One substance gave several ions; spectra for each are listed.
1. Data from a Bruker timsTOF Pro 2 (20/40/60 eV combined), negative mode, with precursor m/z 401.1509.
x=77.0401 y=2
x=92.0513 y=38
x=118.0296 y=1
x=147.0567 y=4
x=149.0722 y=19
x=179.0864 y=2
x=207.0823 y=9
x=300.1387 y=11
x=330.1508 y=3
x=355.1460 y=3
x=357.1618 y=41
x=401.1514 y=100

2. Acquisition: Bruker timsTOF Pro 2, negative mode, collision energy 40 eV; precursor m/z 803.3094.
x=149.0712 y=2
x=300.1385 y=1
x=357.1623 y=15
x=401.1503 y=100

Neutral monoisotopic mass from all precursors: 402.1582 from 401.1509 as [M-H]-; 402.1583 from 803.3094 as [2M-H]-.
Which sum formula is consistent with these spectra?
C24H22N2O4
Identify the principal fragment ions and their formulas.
from the [2M-H]- precursor, 401.1503 C24H21N2O4-, 357.1623 C23H21N2O2-
What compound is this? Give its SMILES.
O=C(O)CNC(=O)c1ccc(NC(=O)c2ccccc2CCc2ccccc2)cc1
